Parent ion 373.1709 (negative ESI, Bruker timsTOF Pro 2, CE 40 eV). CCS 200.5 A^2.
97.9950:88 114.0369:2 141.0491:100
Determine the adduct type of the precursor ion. [M-H]-. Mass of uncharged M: 374.1776. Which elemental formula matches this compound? C19H26N4O2S. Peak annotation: 141.0491 C6H9N2S-; 97.9950 C3H2N2S-. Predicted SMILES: CC(C)c1cnc(NC(=O)NC(CN2CCOCC2)c2ccccc2)s1. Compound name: 1-[2-(morpholin-4-yl)-1-phenylethyl]-3-[5-(propan-2-yl)-1,3-thiazol-2-yl]urea.
